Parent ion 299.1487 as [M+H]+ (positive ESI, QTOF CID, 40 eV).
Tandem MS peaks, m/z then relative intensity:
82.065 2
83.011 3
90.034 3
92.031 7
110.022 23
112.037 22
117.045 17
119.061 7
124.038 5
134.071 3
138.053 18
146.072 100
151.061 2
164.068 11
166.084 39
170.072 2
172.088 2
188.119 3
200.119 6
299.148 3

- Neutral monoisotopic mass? 298.1405
- Which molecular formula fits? C14H17F3N4
- Peak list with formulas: 166.084 C7H11F3N+, 146.072 C8H8N3+, 138.053 C5H7F3N+, 112.037 C3H5F3N+, 110.022 C3H3F3N+
- Give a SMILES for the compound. Cc1nc(NCC2CCN(CC(F)(F)F)C2)ccc1C#N
